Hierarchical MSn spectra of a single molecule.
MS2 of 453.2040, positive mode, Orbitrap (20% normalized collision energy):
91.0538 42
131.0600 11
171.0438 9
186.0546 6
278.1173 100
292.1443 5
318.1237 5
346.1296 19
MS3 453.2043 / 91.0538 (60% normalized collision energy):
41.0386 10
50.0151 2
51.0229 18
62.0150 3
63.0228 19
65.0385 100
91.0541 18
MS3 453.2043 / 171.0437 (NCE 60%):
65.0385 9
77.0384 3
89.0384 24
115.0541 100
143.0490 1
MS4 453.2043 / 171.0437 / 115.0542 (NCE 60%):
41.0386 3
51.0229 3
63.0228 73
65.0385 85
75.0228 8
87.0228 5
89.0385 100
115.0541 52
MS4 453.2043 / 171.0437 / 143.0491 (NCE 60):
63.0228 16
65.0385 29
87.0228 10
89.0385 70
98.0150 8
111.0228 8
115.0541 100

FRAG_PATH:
C26H25N6O2+, minus C19H18N6O2 gives C7H7+
Q: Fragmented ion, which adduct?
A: [M+H]+
Q: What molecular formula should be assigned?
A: C26H24N6O2
Q: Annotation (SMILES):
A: C1(C)=C(C(=O)Nc2ccccc2C)C(c2ccccc2OCc2ccccc2)n2nnnc2N1
